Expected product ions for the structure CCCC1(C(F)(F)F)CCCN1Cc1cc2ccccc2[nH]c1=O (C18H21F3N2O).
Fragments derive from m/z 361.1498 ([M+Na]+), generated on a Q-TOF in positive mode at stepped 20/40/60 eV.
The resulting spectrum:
No.;m/z;rel_int;annotation
1;130.0642;3;
2;157.1701;4;
3;158.0603;21;C10H8NO+
4;161.0943;2;
5;180.0415;25;C10H7NNaO+
6;269.1637;4;C17H21N2O+
7;291.1476;56;C17H20N2NaO+
8;292.1462;7;
9;361.1469;100;C18H21F3N2NaO+
CCS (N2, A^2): 179.4
